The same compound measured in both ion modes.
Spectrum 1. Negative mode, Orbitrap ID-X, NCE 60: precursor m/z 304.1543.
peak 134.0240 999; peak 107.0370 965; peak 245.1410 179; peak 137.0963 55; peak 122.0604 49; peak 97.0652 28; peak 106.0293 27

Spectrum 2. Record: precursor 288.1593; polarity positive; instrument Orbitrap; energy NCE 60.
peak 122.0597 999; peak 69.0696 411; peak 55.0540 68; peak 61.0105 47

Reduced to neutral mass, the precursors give 305.1616 from 304.1543 as [M-H]-; 305.1626 from 288.1593 as [M+H-H2O]+.
Assigned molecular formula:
C17H23NO4
Label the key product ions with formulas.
from the [M-H]- precursor, 245.1410 C15H19NO2-, 137.0963 C9H13O-, 134.0240 C7H4NO2-, 122.0604 C7H8NO-, 107.0370 C6H5NO-
Identify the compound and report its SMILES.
COc1ccc(NC(=O)C2CCC(C)(C(=O)O)C2(C)C)cc1
Molecule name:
3-[(4-Methoxyanilino)carbonyl]-1,2,2-trimethylcyclopentanecarboxylic acid
